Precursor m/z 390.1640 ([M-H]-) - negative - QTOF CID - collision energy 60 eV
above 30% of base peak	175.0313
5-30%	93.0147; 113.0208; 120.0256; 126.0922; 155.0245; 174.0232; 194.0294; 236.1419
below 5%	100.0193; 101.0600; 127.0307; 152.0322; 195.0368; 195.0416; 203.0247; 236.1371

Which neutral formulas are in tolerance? C15H26F5N3OS (-1.0 ppm), C20H23F2N3O3 (+1.4 ppm), C19H28ClF2NO3 (-3.3 ppm), C18H22F5N3O (+7.6 ppm), C14H30FNO8S (+9.4 ppm); 96 CHNOPSFCl formulas within 10 ppm
What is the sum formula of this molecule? C20H23F2N3O3
Determine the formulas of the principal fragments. 194.0294 C9H4F2N2O-, 175.0313 C9H4FN2O-, 174.0232 C9H3FN2O-, 155.0245 C9H3N2O-, 152.0322 C8H4F2N-, 126.0922 C7H12NO-, 113.0208 C6H3F2-, 93.0147 C6H2F-
SMILES: CC(C)(C)C(=O)N1CCCC(C(=O)Nc2nc(-c3c(F)cccc3F)co2)C1
What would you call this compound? N-[4-(2,6-difluorophenyl)-1,3-oxazol-2-yl]-1-(2,2-dimethylpropanoyl)piperidine-3-carboxamide
